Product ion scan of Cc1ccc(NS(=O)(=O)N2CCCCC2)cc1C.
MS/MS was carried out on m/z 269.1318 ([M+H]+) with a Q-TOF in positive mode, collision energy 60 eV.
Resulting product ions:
# major
77.0388 [C6H5+] 91.0544 [C7H7+]
# moderate
93.0702 [C7H9+] 120.0811 [C8H10N+] 106.0654 [C7H8N+] 84.0811 [C5H10N+] 103.0549 [C8H7+]
# minor
80.0496
CCS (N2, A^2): 159.3
